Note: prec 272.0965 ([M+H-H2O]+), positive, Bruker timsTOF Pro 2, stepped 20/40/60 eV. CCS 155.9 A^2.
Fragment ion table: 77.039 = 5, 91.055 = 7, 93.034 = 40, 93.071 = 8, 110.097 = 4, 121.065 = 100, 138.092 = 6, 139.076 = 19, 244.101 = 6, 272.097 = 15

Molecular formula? C12H19NO5S
Top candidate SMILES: CC(C(=O)NC1C2CCC(C2)C1C(=O)O)S(C)(=O)=O
